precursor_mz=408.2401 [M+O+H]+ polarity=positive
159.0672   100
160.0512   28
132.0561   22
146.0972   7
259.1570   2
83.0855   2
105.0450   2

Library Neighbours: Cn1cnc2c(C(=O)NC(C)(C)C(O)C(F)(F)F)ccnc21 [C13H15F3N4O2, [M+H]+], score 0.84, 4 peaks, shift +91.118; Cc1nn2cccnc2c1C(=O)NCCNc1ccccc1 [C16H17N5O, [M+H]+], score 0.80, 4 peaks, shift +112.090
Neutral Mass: 391.2372
Formula: C23H29N5O
Smiles: Cn1cnc2c(C(=O)NC(CN3CCc4ccccc4C3)C(C)(C)C)ccnc21
Instrument: Bruker timsTOF Pro 2
Collision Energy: 60 eV
Ccs: 199.4
